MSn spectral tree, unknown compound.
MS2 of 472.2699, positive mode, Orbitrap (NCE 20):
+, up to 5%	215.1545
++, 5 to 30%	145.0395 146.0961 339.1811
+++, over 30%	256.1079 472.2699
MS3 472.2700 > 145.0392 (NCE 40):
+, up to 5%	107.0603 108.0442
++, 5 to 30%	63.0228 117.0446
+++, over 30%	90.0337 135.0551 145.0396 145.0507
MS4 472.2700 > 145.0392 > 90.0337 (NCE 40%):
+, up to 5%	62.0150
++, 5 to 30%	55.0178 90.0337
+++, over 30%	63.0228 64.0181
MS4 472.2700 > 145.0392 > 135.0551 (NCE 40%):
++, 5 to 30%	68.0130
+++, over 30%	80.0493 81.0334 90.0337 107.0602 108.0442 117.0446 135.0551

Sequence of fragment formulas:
C28H34N5O2+ -(C20H29N3O)-> C8H5N2O+ -(C2HNO)-> C6H4N+
How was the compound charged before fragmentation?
[M+H]+
Formula:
C28H33N5O2
Structure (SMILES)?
CC1Cc2ccccc2N1C1CCN(C(=O)C2CCCN(C(=O)c3ccc4[nH]ncc4c3)C2)CC1
